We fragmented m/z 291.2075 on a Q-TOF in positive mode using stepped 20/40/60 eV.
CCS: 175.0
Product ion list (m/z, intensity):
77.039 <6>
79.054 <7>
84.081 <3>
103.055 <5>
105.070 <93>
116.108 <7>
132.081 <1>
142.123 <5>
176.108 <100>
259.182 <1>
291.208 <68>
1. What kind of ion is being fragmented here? [M+H]+
2. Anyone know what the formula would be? C17H26N2O2
3. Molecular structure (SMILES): COC1CCN(CCNC(=O)Cc2ccc(C)cc2)CC1
4. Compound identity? N-[2-(4-methoxypiperidin-1-yl)ethyl]-2-(4-methylphenyl)acetamide
